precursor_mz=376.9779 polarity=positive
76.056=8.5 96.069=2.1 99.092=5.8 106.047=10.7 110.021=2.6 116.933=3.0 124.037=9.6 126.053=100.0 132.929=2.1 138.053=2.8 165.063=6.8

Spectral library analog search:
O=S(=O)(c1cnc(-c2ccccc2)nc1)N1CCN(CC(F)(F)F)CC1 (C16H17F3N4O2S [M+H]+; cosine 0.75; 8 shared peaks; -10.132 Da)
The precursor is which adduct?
[M+H]+
Give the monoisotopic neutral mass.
375.9704
Proposed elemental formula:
C10H12BrF3N2O3S
Exercise: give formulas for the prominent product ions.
126.053 C4H7F3N+; 124.037 C4H5F3N+; 106.047 C4H6F2N+
Structure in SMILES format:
O=S(=O)(c1ccc(Br)o1)N1CCN(CC(F)(F)F)CC1
MS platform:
Bruker timsTOF Pro 2
CE:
60 eV
Collision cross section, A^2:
168.5
